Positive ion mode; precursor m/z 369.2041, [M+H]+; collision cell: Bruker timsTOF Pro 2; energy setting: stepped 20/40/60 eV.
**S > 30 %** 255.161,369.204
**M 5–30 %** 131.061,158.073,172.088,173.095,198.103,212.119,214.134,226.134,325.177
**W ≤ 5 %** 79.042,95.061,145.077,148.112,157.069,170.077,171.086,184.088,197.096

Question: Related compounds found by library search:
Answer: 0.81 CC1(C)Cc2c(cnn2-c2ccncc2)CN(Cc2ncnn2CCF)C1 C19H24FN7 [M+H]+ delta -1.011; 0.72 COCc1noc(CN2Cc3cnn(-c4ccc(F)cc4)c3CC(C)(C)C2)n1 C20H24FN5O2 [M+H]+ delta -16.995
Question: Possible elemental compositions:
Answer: C19H24N6O2 (+2.0 ppm), C21H33ClOS (+7.5 ppm), C13H29ClN6O4 (+8.0 ppm), C16H25F5N4 (-8.5 ppm); 53 CHNOPSFCl formulas within 10 ppm
Question: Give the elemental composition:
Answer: C19H24N6O2
Question: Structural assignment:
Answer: COCc1noc(CN2Cc3cnn(-c4ccncc4)c3CC(C)(C)C2)n1
